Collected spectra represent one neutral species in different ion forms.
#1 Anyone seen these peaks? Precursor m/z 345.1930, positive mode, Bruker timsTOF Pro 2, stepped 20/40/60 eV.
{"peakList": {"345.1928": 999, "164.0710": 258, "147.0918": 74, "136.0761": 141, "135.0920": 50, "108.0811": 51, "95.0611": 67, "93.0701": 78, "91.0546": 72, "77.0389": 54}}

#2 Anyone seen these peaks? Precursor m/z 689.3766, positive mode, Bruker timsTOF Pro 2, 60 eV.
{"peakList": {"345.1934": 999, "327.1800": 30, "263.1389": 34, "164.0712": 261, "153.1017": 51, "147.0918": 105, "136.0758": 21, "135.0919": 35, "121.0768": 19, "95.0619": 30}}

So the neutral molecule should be 344.1857 from 345.1930 as [M+H]+; 344.1847 from 689.3766 as [2M+H]+.
1. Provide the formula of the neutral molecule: C18H24N4O3
2. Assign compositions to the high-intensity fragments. from the [M+H]+ precursor, 164.0710 C9H10NO2+; 147.0918 C9H11N2+; 136.0761 C8H10NO+; 108.0811 C7H10N+; 95.0611 C5H7N2+
3. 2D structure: CC(C)c1cc(C(=O)N2CC(CO)C(c3cnn(C)c3)C2)cc(O)n1
